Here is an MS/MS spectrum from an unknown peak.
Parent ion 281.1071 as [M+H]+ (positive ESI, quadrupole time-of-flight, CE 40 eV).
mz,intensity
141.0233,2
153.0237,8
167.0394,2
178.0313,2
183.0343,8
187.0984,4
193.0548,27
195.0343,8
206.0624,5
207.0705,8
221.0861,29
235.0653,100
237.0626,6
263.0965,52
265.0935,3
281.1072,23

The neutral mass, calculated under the [M+H]+ assumption, is 281.1071 - 1.0073 = 280.0998 Da.
With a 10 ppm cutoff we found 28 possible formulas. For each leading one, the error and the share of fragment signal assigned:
C13H22Cl2O2 +0.5 ppm, 95%
C12H16N4O2S +1.5 ppm, 96%
C10H18FN2O4P +3.6 ppm, 96%
C10H21N2O3PS -4.4 ppm, 96%
C9H14F2N4O4 +5.4 ppm, 96%
Coverage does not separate C12H16N4O2S from C9H14F2N4O4; the formula is C12H16N4O2S (+1.5 ppm, RDBE 7).
Going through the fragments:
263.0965 C12H15N4OS+, loss of water (H2O)
235.0653 C10H11N4OS+, loss of C2H6O
221.0861 C10H13N4S+, loss of C2H4O2
207.0705 C9H11N4S+, loss of C3H6O2 (methyl acetate or propionic acid)
195.0343 C7H7N4OS+, loss of C5H10O
193.0548 C8H9N4S+, loss of C4H8O2
153.0237 C5H5N4S+, loss of C7H12O2
The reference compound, CC1(O)CCCN(c2ncnc3c2NC(=O)CS3)C1, has the formula C12H16N4O2S.
